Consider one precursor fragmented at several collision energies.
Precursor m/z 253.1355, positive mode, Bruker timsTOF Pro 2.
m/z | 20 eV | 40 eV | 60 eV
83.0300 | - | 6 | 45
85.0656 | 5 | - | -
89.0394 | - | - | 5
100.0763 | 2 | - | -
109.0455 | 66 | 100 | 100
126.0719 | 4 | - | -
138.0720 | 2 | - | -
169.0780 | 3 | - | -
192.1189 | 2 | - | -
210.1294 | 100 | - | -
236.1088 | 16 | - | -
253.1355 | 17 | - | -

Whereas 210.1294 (C12H17FNO+) is the most intense fragment under gentle conditions, 109.0455 (C7H6F+) prevails under harsh ones.
What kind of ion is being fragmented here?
[M+H]+
MS2 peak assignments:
236.1088 C13H15FNO2+; 210.1294 C12H17FNO+; 109.0455 C7H6F+
Anyone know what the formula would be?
C13H17FN2O2
Output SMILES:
NC(=O)N(Cc1cccc(F)c1)CC1CCCO1
